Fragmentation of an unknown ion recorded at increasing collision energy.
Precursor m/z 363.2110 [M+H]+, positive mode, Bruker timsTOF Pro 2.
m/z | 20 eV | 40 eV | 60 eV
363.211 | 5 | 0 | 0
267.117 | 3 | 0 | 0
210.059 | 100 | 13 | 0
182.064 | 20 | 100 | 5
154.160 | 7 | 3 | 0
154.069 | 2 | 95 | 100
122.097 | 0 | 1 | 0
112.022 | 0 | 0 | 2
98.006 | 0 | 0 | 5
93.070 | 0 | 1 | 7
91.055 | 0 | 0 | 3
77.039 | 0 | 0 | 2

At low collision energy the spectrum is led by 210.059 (C10H12NO2S+); at high energy, 154.069 (C8H12NS+) takes over.
Major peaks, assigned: 210.059 C10H12NO2S+; 182.064 C9H12NOS+; 154.069 C8H12NS+
What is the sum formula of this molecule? C20H30N2O2S
Give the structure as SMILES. CC1CCC(N(C(=O)Cn2c3c(sc2=O)CCCCC3)C2CC2)CC1
